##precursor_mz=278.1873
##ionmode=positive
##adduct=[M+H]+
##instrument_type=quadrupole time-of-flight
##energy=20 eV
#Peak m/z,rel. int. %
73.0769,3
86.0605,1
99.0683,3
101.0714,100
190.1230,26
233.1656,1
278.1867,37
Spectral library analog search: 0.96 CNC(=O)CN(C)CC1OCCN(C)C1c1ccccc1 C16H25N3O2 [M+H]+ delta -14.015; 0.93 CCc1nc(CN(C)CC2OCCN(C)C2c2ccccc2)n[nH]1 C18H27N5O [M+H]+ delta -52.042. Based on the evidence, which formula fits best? C15H23N3O2. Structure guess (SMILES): CN(CC(N)=O)CC1OCCN(C)C1c1ccccc1. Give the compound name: 2-[methyl({[(2S,3S)-4-methyl-3-phenylmorpholin-2-yl]methyl})amino]acetamide.
